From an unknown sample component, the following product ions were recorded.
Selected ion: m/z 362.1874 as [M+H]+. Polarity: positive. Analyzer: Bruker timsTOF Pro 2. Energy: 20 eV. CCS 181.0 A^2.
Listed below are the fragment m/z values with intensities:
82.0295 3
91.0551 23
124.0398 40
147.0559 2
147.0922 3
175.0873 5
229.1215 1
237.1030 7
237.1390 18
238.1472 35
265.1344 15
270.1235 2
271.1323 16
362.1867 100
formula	C22H23N3O2
smiles	Cc1noc(C)c1C(=O)N1CCCN(Cc2ccccc2)c2ccccc21
